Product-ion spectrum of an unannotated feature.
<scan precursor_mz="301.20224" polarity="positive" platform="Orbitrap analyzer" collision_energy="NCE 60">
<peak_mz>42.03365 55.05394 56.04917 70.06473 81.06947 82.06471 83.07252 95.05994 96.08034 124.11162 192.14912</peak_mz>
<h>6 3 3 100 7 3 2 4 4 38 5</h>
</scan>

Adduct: [M+H]+
Neutral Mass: 300.1950
Precursor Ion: C17H25N4O+
Fragments: 124.11162 C8H14N+; 81.06947 C6H9+; 70.06473 C4H8N+
Formula: C17H24N4O
Rdbe: 8
Groups: tertiary amine; pyridine; piperidine; pyrazole
Smiles: Cc1cccc(OCC2CCCN(CCn3cccn3)C2)n1
Name: 2-methyl-6-({1-[2-(1H-pyrazol-1-yl)ethyl]piperidin-3-yl}methoxy)pyridine
